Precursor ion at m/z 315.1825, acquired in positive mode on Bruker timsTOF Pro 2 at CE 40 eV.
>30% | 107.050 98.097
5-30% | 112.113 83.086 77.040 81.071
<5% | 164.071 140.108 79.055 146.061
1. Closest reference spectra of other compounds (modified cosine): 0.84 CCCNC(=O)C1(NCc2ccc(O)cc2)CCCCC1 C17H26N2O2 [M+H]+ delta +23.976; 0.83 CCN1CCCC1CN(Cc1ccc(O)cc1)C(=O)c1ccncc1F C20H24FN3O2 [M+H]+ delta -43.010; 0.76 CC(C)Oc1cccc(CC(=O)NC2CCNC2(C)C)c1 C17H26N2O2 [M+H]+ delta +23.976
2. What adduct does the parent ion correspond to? [M+H]+
3. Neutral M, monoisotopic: 314.1743
4. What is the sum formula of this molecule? C17H22N4O2
5. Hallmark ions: 107.050 = hydroxybenzyl, 77.040 = phenyl
6. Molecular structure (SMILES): O=C(Cn1ccnn1)N(Cc1ccc(O)cc1)C1CCCCC1
